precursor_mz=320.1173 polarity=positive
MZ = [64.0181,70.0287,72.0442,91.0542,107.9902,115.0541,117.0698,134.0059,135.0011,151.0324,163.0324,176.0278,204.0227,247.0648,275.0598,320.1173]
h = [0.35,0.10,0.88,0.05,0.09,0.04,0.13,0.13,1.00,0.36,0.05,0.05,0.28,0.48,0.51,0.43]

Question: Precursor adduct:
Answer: [M+H]+
Question: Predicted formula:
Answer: C14H17N5O2S
Question: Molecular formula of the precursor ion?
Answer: C14H18N5O2S+
Question: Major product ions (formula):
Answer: 275.0598 C12H11N4O2S+, 247.0648 C11H11N4OS+, 135.0011 C6H3N2S+, 72.0442 C3H6NO+, 64.0181 C4H2N+
Question: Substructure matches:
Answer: amide; urea; piperazine; thiophene; pyrimidine
Question: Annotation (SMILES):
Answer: CN(C)C(=O)N1CCN(C(=O)c2ncnc3ccsc23)CC1
Question: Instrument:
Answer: Orbitrap ID-X, MSn scans merged into one pseudo-MS2
Question: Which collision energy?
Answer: merged NCE 20/30/40/60
